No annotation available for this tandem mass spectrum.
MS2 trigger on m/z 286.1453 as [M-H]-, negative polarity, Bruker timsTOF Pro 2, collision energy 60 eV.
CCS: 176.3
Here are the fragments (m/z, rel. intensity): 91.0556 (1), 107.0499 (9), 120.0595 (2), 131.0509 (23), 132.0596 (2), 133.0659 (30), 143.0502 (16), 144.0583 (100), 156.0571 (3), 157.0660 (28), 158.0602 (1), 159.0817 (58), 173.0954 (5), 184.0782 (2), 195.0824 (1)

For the [M-H]- case the neutral comes to 286.1453 + 1.0073 = 287.1526 Da.
Within 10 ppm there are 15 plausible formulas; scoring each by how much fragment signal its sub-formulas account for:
C8H23FN5O3P +1.1 ppm, 95%
C17H21NO3 +1.5 ppm, 100%
C10H18FN7O2 +6.9 ppm, 93%
C15H18FN5 -7.1 ppm, 89%
The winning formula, C17H21NO3, shows a +1.5 ppm deviation and RDBE 8.
Fragment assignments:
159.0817 C11H11O-, loss of C6H9NO2
157.0660 C11H9O-, loss of C6H11NO2
144.0583 C10H8O-, loss of C7H12NO2
143.0502 C10H7O-, loss of C7H13NO2
133.0659 C9H9O-, loss of C8H11NO2
131.0509 C9H7O-, loss of C8H13NO2
107.0499 C7H7O-, loss of C10H13NO2
Annotated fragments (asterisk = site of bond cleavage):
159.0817 *Cc1oc2c(C)cccc2c1C
157.0660 *Cc1oc2c(C)cccc2c1C
144.0583 *c1oc2c(C)cccc2c1C
143.0502 *c1oc2c(C)cccc2c1C
Final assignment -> 2-cyclopropyl-2-{[(3,7-dimethyl-1-benzofuran-2-yl)methyl](methyl)amino}acetic acid, C17H21NO3, Cc1c(CN(C)C(C(=O)O)C2CC2)oc2c(C)cccc12
